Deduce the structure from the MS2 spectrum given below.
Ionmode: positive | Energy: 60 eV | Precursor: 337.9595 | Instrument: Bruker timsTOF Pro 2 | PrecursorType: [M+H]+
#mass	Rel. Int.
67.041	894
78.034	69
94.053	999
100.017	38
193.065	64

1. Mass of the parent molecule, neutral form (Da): 336.9521
2. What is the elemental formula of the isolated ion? C12H9BrN3O2S+
3. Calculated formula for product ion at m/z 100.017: C7H2N+
4. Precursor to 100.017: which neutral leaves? C5H7BrN2O2S
5. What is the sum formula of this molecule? C12H8BrN3O2S
6. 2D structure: N#Cc1ccc(S(=O)(=O)Nc2ccccn2)cc1Br
